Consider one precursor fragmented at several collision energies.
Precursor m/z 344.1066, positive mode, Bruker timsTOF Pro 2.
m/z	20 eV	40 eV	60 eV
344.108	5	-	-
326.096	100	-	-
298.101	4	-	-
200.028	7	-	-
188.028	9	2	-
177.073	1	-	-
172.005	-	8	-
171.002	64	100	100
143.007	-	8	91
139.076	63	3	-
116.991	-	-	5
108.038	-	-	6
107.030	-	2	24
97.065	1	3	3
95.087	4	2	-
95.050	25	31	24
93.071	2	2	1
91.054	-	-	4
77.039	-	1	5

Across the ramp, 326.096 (C16H18ClFNO3+) is the base peak at the low end and 171.002 (C8H5ClFO+) at the high end.
{"adduct": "[M+H]+", "formula": "C16H19ClFNO4", "smiles": "Cc1cc(C(=O)NCC(C(=O)O)C2CCOCC2)c(Cl)cc1F", "name": "3-[(2-chloro-4-fluoro-5-methylphenyl)formamido]-2-(oxan-4-yl)propanoic acid"}
